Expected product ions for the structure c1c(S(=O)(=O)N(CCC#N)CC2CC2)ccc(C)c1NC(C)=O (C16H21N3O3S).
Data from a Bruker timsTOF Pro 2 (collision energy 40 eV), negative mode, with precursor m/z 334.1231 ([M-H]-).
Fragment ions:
strong (>30%): 239.086 [C11H15N2O2S-] 147.069 [C9H9NO-]
medium (5-30%): 169.020 [C7H7NO2S-] 105.058 [C7H7N-] 281.097 [C13H17N2O3S-] 134.028 [C4H8NO2S-] 175.124
weak (<5%): 193.021 [C9H7NO2S-] 132.046 [C8H6NO-] 129.060 [C9H7N-]
